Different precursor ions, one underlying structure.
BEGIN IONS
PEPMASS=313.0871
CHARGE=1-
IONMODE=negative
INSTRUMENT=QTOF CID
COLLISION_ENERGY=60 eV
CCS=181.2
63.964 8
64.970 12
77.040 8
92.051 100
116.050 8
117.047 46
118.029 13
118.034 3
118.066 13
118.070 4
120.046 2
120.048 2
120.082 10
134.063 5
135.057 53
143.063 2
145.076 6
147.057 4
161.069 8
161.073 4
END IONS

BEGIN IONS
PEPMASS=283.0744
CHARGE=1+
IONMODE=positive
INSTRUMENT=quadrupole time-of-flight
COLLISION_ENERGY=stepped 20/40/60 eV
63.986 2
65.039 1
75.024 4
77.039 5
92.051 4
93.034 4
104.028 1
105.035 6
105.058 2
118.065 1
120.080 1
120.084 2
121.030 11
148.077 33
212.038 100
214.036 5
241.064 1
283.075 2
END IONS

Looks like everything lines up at 314.0944 from 313.0871 as [M-H]-; 314.0933 from 283.0744 as [M+H-CH3OH]+ neutral.
{"formula": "C13H18N2O5S", "fragments": "from the [M-H]- precursor, 120.082 C8H10N-; 118.066 C8H8N-; 118.029 C7H4NO-; 92.051 C6H6N-; 64.970 HO2S-", "smiles": "CCNS(=O)(=O)c1ccc(C(=O)NCCC(=O)OC)cc1"}
